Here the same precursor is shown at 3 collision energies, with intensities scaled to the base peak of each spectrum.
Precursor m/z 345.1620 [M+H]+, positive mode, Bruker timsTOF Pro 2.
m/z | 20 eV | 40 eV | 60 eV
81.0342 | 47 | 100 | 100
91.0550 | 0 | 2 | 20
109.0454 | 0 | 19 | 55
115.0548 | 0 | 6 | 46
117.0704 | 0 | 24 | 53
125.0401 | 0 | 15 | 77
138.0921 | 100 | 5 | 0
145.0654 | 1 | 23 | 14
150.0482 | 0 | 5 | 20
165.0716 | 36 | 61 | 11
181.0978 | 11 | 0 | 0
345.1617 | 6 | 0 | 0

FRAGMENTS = 165.0716 C10H10FO+, 150.0482 C9H7FO+, 125.0401 C7H6FO+, 117.0704 C9H9+, 115.0548 C9H7+, 109.0454 C7H6F+
FORMULA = C19H21FN2O3
SMILES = c1cc(CN(C(=O)NC2CCCOc3c(F)cccc32)C2CC2)co1
